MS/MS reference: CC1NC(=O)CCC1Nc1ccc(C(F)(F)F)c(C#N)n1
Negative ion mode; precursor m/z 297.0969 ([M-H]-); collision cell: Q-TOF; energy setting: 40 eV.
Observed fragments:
- Dominant (over 30%): 186.0283 [C7H3F3N3-]
- Intermediate (5 to 30%): 126.0092, 146.0157 [C7HFN3-], 166.0218 [C7H2F2N3-]
- Minor (up to 5%): 114.0154, 297.0966 [C13H12F3N4O-], 159.0169 [C6H2F3N2-], 119.0046, 179.0425 [C9H5F2N2-]
CCS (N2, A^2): 187.5
